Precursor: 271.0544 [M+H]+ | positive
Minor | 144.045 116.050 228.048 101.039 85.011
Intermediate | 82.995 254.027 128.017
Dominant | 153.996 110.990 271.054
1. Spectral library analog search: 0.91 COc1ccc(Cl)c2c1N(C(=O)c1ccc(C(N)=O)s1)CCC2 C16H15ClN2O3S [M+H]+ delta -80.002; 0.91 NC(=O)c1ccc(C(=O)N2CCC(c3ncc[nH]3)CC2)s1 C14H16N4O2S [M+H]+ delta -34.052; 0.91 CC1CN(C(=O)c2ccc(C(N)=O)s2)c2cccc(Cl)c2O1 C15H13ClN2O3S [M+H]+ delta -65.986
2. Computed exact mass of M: 270.0463
3. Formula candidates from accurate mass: C5H10F4N2O6 (-1.4 ppm), C11H8F6O (-3.0 ppm), C14H10N2O2S (+3.1 ppm), C7H10F3N4O2P (-8.2 ppm); 39 CHNOPSFCl formulas within 10 ppm
4. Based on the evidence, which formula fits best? C14H10N2O2S
5. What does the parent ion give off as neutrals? H3N (ammonia) to 254.027
6. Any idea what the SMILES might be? c1cc(C#C)cc(NC(=O)c2ccc(C(N)=O)s2)c1
7. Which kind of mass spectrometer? Bruker timsTOF Pro 2
8. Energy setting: stepped 20/40/60 eV
9. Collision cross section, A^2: 164.2
